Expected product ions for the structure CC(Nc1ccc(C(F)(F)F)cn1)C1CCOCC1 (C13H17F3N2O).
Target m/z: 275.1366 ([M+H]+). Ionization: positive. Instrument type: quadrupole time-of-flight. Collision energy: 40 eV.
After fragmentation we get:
67.055 / 6 | 69.071 / 5 | 83.086 / 5 | 93.070 / 5 | 95.086 / 19 | 143.042 / 5 | 146.022 / 18 | 163.048 / 100
